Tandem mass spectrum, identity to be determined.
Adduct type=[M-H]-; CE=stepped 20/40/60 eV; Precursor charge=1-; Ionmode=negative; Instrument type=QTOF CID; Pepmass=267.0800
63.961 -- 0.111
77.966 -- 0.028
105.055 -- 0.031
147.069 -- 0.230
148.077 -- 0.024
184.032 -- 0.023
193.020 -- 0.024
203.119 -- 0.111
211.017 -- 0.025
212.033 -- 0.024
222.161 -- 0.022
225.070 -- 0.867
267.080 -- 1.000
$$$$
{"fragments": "225.070 C10H13N2O2S-, 147.069 C9H9NO-, 63.961 O2S-", "neutral_losses": "C2H2O (ketene) to 225.070", "formula": "C12H16N2O3S", "smiles": "C=CCNS(=O)(=O)c1ccc(C)c(NC(C)=O)c1"}
